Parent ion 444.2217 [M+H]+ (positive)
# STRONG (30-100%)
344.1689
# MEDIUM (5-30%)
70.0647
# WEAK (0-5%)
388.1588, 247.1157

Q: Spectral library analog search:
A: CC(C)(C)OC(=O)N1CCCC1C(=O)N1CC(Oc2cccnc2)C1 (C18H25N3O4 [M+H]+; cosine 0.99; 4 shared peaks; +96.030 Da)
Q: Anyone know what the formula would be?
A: C20H28F3N5O3
Q: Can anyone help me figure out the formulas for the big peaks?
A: 388.1588 C16H21F3N5O3+, 344.1689 C15H21F3N5O+, 70.0647 C4H8N+
Q: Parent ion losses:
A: C4H8 (butene) to 388.1588; C5H8O2 (a Boc group, as isobutene + CO2) to 344.1689
Q: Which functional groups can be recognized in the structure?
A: amide, carbamate, piperazine, pyrrolidine, pyrimidine, trifluoromethyl
Q: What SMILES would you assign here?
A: O=C(OC(C)(C)C)N1CCCC1C(=O)N1CCN(c2cc(C(F)(F)F)nc(C)n2)CC1
Q: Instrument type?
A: Orbitrap ID-X
Q: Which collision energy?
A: 20% (normalized)
